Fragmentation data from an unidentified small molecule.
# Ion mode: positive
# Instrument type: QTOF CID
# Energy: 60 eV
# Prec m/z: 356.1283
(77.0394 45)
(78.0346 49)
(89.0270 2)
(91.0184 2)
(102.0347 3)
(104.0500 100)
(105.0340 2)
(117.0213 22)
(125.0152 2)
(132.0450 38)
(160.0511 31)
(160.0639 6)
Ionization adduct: [M+H]+
What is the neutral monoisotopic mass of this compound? 355.1200
Diagnostic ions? 105.0340 = benzoyl, 77.0394 = phenyl
Formula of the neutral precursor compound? C18H18ClN5O
Best-matching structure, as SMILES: Cn1nnc2ccc(C(=O)N3CCNCC3c3cccc(Cl)c3)cc21
